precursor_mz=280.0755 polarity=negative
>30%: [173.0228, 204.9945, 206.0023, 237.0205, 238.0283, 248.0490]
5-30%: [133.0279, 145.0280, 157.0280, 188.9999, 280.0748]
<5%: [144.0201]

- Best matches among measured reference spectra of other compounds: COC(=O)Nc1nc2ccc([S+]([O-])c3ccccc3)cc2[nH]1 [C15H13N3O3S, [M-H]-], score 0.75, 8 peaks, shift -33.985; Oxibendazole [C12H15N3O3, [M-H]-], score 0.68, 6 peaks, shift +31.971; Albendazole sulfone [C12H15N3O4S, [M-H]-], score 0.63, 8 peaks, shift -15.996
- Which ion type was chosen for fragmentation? [M-H]-
- Formula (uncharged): C12H15N3O3S
- What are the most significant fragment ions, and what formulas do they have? 248.0490 C11H10N3O2S-, 237.0205 C9H7N3O3S-, 204.9945 C8H3N3O2S-
- Ring/double-bond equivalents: 7
- What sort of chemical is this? Benzimidazoles
- What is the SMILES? CCC[S+]([O-])c1ccc2nc(NC(=O)OC)[nH]c2c1
- Give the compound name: Ricobendazole
- Natural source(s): Penicillium solitum
- Which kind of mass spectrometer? Orbitrap ID-X
- Collision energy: NCE 15/20/60 merged
